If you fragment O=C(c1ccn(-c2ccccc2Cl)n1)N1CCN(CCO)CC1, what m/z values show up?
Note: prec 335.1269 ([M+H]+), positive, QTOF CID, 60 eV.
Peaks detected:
75.0229	23
110.9997	86
114.0340	143
115.0418	163
123.0001	23
138.0107	32
141.0454	143
142.0531	999
143.0366	20
150.0111	82
170.0478	56
204.0323	96
205.0171	500
